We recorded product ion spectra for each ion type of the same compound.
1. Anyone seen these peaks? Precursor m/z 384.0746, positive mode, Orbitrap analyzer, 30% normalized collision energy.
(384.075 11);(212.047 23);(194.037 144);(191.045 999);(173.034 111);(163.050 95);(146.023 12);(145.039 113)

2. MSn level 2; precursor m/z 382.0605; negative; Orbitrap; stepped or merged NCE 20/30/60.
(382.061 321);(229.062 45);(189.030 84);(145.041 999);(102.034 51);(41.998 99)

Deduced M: 383.0673 from 384.0746 as [M+H]+; 383.0678 from 382.0605 as [M-H]-.
Which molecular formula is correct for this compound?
C19H14ClN3O4
Fragment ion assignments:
from the [M+H]+ precursor, 194.037 C10H9ClNO+, 191.045 C9H7N2O3+, 173.034 C9H5N2O2+, 163.050 C8H7N2O2+, 145.039 C8H5N2O+
Annotation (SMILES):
c1cccc2c(C(=O)OC3CCN(c4ccccc4Cl)C3=O)n[nH]c(=O)c12
